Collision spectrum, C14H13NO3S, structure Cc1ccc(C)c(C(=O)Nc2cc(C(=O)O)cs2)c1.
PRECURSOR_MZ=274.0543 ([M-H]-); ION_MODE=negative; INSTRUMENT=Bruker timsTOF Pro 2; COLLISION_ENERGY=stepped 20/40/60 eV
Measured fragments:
(80.980 5);(96.999 3);(172.076 12);(196.077 10);(230.064 100);(274.055 3)
Ion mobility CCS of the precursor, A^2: 164.8
